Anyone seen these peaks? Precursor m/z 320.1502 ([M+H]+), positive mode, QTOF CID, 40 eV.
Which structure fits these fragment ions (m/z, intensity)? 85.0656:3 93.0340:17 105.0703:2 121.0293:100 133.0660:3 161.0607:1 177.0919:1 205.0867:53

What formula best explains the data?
C17H21NO5
Main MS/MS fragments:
205.0867 C12H13O3+; 121.0293 C7H5O2+; 93.0340 C6H5O+; 85.0656 C5H9O+
Proposed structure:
O=C(O)C1CCCN1C(=O)c1cccc(OCC2CCCO2)c1
